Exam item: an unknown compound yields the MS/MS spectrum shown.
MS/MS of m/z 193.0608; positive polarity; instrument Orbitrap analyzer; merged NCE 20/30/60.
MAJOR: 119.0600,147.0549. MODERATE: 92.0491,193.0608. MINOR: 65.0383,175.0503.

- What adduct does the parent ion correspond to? [M+H]+
- What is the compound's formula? C9H8N2O3
- Structure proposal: c1cccc2c1[nH]c(=O)n2CC(=O)O
